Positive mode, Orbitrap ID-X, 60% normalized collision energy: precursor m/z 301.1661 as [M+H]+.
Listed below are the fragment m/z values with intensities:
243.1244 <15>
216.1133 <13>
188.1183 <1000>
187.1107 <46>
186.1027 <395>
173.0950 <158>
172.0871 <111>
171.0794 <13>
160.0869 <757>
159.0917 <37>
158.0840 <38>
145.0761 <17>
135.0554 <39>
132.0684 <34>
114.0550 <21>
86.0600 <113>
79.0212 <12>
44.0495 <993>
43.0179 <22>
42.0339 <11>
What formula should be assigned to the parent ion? C16H21N4O2+. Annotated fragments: 188.1183 C11H14N3+, 160.0869 C9H10N3+, 44.0495 C2H6N+. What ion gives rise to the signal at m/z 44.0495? C2H6N+. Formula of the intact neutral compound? C16H20N4O2. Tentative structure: CC(=O)N(C)CC(=O)N1CCCc2c1ccc1c2ncn1C.
